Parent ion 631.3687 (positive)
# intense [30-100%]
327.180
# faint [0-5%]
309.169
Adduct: [2M+Na]+
Formula: C16H24N4O2
Fragments: 327.180 C16H24N4NaO2+
Instrument: Bruker timsTOF Pro 2
Collision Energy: 60 eV
Ccs: 257.2
